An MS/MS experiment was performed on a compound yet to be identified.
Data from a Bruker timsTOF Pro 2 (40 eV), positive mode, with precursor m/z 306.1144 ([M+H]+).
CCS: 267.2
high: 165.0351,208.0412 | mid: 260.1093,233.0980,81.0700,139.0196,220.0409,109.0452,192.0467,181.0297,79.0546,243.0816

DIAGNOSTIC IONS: 109.0452 = fluorobenzyl
FORMULA: C16H16FNO4
RDBE: 9
GROUPS: amide; alcohol; benzene ring; aryl fluoride
SMILES: O=C(NCC1(O)CCCC1)c1cc(=O)c2ccc(F)cc2o1
